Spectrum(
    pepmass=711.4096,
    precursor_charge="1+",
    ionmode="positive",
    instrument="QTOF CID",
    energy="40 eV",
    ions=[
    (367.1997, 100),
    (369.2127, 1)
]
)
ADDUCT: [2M+Na]+
FORMULA: C20H28N2O3
FRAGMENTS: 367.1997 C20H28N2NaO3+
